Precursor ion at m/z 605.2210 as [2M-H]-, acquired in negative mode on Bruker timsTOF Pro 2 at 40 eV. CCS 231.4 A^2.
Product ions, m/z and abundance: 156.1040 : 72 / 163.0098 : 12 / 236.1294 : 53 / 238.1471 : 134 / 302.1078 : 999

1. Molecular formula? C13H21NO5S
2. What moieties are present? carboxylic acid, amide, sulfone, piperidine
3. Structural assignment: C1CS(=O)(=O)CC1C(=O)N1CCCCC1CCC(=O)O
4. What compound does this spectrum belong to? 3-[1-(1,1-dioxo-1lambda6-thiolane-3-carbonyl)piperidin-2-yl]propanoic acid
